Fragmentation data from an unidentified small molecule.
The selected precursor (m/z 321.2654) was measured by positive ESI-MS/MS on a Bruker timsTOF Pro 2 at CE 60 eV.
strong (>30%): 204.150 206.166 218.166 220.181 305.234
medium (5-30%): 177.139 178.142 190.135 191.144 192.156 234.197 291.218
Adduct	[M+H]+
Neutral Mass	320.2576
Formula	C18H32N4O
Rdbe	5
Groups	alcohol; tertiary amine; aniline nitrogen; piperazine; pyrimidine
Smiles	CC(C)(C)c1cc(N2CCN(CCO)CC2)nc(C(C)(C)C)n1
